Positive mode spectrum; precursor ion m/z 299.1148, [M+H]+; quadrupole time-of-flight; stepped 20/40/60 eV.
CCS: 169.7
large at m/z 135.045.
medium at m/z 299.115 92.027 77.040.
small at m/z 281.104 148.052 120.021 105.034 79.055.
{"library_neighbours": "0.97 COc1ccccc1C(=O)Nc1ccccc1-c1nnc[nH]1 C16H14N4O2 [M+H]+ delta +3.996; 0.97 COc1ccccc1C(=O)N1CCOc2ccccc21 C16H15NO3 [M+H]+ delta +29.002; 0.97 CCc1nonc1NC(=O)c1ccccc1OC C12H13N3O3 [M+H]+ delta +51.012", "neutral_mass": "298.1066", "formula": "C15H14N4O3", "fragments": "135.045 C8H7O2+; 77.040 C6H5+", "smiles": "COc1ccccc1C(=O)NCc1nc(-c2ccco2)n[nH]1"}
